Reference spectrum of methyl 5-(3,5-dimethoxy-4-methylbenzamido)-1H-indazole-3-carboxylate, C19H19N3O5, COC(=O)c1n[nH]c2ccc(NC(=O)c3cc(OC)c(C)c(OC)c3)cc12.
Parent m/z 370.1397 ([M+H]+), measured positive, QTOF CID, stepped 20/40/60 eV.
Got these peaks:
77.0391:2 91.0548:11 108.0574:2 121.0292:2 123.0811:7 136.0524:6 149.0602:3 151.0761:9 161.0348:2 179.0713:31 322.0828:2 338.1146:100 370.1409:6
